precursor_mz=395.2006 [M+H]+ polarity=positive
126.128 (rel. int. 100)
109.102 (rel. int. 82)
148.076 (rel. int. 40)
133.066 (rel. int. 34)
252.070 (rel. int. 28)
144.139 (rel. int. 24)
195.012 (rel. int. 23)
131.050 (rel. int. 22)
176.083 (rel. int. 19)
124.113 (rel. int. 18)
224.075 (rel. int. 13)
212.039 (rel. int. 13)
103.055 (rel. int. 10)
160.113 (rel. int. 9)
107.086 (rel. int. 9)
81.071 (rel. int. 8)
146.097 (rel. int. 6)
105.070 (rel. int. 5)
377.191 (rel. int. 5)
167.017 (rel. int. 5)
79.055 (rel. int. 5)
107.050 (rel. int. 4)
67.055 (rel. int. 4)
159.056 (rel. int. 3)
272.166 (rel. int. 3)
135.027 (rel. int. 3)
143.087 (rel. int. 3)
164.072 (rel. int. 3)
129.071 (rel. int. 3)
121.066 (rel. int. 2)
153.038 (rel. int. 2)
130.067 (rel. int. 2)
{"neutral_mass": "394.1926", "formula": "C20H30N2O4S", "fragments": "252.070 C12H14NO3S+, 148.076 C9H10NO+, 133.066 C9H9O+, 126.128 C8H16N+, 109.102 C8H13+", "smiles": "O=C(CCc1ccc(S(=O)(=O)NC2CC2)cc1)NCC1(CO)CCCCC1", "name": "3-[4-(cyclopropylsulfamoyl)phenyl]-N-{[1-(hydroxymethyl)cyclohexyl]methyl}propanamide", "instrument": "Bruker timsTOF Pro 2", "collision_energy": "40 eV", "ccs": "188.8"}
